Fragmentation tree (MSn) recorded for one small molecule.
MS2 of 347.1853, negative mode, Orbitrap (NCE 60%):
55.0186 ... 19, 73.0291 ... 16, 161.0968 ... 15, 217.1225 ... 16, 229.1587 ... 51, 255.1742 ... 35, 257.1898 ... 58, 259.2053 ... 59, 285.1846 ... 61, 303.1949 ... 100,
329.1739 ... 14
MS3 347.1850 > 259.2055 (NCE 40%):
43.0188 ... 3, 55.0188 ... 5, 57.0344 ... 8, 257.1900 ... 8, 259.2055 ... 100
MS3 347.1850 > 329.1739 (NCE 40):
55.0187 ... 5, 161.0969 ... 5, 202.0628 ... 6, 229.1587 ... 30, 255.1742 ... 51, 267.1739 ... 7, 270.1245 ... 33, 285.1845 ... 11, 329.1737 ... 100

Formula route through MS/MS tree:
C20H27O5- -(C2O4)-> C18H27O-
C20H27O5- -(H2O)-> C20H25O4-
Question: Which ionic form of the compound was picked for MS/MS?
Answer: [M-H]-
Question: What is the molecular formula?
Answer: C20H28O5
Question: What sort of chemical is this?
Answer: Prenol lipids / Diterpenoids
Question: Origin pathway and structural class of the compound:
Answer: Terpenoids > Diterpenoids
Question: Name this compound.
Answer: Gibberellin A14
Question: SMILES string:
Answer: OC(=O)C1(C)C(O)CCC2(C)C3CCC4CC3(CC4=C)C(C(=O)O)C21
